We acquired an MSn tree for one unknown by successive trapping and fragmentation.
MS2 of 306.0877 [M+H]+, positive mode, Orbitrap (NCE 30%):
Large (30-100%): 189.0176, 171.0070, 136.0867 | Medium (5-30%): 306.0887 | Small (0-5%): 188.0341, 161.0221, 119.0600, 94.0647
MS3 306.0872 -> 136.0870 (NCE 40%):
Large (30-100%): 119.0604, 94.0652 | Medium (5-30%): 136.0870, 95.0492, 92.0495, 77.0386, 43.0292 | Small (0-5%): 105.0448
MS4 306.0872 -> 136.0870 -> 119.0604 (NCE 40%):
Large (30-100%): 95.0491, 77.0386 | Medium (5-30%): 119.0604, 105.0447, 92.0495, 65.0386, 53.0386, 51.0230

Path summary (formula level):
C12H13ClN7O+ -(C5H3ClN4O)-> C7H10N3+ -(H3N)-> C7H7N2+
{"formula": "C12H12ClN7O", "class": "Diazines / Pyrazines", "smiles": "NC(=NC(=O)c1nc(Cl)c(N)nc1N)Nc1ccccc1", "name": "3,5-diamino-6-chloro-N-(N-phenylcarbamimidoyl)pyrazine-2-carboxamide"}
